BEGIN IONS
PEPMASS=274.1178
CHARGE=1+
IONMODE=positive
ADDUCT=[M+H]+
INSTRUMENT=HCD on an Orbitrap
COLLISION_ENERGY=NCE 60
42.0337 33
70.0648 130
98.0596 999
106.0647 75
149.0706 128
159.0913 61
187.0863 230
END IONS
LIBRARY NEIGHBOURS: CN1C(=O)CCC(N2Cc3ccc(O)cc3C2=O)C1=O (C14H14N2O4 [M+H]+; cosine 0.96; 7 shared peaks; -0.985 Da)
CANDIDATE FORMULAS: C9H16ClN7O (+0.1 ppm), C9H15F4N3O2 (+1.8 ppm), C14H15N3O3 (-3.0 ppm), C6H17ClFN7O2 (-4.0 ppm), C7H20FN5OS2 (+4.4 ppm); 10 CHNOPSFCl formulas within 5 ppm
FORMULA: C14H15N3O3
PRECURSOR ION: C14H16N3O3+
SMILES: CN1C(=O)CCC(N2Cc3c(N)cccc3C2=O)C1=O
